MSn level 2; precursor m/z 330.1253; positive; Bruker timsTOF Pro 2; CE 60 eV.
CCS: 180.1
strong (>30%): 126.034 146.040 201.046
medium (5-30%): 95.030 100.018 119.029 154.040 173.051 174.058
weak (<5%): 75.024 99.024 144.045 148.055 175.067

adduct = [M+H]+
neutral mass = 329.1176
formula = C17H16FN3O3
smiles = c1(-c2ccc(C(=O)N3CC(C)C(C(=O)O)C3)c(F)c2)cncnc1
